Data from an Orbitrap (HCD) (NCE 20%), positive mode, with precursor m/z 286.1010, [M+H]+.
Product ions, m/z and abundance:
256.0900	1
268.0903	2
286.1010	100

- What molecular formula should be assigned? C15H15N3OS
- Deduced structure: c1ccc2c(-c3nc(C4CCOCC4)cs3)n[nH]c2c1
